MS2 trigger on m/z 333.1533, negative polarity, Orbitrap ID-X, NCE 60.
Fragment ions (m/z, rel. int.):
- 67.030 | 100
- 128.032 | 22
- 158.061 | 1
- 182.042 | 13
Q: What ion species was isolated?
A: [M-H]-
Q: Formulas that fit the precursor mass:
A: C17H20F2N4O (+0.2 ppm), C13H25F3O6 (+0.8 ppm), C17H28F2S2 (+1.6 ppm), C20H19FN4 (+3.6 ppm), C13H27N4O2PS (+4.0 ppm); 20 CHNOPSFCl formulas within 5 ppm
Q: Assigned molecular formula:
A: C17H20F2N4O
Q: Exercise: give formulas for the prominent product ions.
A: 182.042 C9H6F2NO-, 128.032 C6H4F2N-, 67.030 C3H3N2-
Q: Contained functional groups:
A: amide, tertiary amine, benzene ring, piperidine, pyrazole, aryl fluoride
Q: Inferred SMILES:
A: Fc1cc(NC(=O)C(C)N2CCCC(n3cccn3)C2)ccc1F
